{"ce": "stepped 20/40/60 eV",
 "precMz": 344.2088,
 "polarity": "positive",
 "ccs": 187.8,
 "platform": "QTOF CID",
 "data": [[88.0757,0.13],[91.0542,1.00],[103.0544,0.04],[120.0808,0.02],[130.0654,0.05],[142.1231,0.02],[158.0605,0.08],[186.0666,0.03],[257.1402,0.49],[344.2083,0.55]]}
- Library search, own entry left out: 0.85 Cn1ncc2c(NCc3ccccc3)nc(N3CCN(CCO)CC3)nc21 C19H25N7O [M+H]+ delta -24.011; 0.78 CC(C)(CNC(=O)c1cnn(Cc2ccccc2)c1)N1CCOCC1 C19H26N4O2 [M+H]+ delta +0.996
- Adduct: [M+H]+
- What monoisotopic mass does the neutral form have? 343.2008
- Deduce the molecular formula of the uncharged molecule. C18H25N5O2
- Peak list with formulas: 257.1402 C14H17N4O+; 91.0542 C7H7+; 88.0757 C4H10NO+
- Indicative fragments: 91.0542 = benzyl/tropylium
- Propose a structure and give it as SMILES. CC(C)(CNC(=O)c1cn(Cc2ccccc2)nn1)N1CCOCC1
